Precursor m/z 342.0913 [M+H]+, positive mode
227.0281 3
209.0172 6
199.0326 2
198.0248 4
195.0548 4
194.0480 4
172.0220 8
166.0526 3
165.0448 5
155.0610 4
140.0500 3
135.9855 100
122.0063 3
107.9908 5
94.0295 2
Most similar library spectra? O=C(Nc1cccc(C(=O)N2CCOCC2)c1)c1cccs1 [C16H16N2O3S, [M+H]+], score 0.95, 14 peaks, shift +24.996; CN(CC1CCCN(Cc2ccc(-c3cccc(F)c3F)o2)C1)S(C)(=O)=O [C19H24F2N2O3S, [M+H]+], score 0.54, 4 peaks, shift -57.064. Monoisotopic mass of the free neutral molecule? 341.0834. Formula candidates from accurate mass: C11H20ClF4NO2S (+0.2 ppm), C17H15N3O3S (+1.8 ppm), C9H11F4N7O3 (-5.6 ppm), C10H18ClFN5O3P (+6.0 ppm); 83 CHNOPSFCl formulas within 10 ppm. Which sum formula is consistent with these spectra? C17H15N3O3S. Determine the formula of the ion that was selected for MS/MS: C17H16N3O3S+. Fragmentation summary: 209.0172 C12H5N2S+; 172.0220 C10H6NS+; 135.9855 C6H2NOS+. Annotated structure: N#Cc1ccc(C(=O)Nc2cccc(C(=O)N3CCOCC3)c2)s1. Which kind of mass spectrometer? Bruker timsTOF Pro 2. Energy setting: 60 eV. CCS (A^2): 188.6.
